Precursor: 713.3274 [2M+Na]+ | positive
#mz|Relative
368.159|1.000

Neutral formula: C18H23N3O4. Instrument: Bruker timsTOF Pro 2. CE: 20 eV. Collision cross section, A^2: 269.2.
